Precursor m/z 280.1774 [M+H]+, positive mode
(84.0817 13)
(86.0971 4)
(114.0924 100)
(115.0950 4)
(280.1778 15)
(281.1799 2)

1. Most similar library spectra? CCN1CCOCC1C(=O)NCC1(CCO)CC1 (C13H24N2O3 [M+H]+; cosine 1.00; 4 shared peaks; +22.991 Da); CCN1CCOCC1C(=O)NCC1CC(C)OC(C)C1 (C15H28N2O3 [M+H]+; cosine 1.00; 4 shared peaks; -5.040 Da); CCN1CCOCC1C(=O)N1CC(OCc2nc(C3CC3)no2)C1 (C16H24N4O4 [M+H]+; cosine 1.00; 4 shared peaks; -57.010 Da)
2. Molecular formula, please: C13H21N5O2
3. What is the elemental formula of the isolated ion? C13H22N5O2+
4. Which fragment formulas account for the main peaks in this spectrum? 114.0924 C6H12NO+; 86.0971 C5H12N+; 84.0817 C5H10N+
5. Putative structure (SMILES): CCN1CCOCC1C(=O)NCCNc1cnccn1
6. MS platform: Bruker timsTOF Pro 2
7. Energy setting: stepped 20/40/60 eV
8. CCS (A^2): 165.8
